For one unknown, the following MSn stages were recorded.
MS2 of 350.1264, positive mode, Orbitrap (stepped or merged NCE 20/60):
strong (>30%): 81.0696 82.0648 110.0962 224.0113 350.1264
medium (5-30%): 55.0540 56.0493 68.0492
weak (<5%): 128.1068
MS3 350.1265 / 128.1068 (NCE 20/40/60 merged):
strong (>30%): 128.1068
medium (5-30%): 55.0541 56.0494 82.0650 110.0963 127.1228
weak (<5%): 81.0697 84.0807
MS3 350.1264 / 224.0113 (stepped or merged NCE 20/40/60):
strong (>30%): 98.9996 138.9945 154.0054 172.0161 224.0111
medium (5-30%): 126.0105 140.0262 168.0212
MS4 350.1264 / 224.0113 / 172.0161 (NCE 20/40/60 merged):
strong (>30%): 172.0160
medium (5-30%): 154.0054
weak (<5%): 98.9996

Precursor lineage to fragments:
C17H21ClN3O3+, minus C7H14N2 gives C10H7ClNO3+
Name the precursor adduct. [M+H]+. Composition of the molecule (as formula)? C17H20ClN3O3. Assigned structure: CN1C(=O)COc2c(C(=O)NC3CN4CCC3CC4)cc(Cl)cc21. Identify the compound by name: Azasetron.
